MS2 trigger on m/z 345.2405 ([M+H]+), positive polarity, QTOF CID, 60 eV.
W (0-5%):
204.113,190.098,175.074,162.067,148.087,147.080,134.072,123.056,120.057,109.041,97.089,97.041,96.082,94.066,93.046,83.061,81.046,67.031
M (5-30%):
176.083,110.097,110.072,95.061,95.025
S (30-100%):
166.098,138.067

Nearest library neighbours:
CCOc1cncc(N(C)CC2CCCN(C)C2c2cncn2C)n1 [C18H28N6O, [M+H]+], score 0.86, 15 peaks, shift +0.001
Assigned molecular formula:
C18H28N6O
Inferred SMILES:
CCOc1cncc(N(C)CC2CCCN(C)C2c2ccnn2C)n1
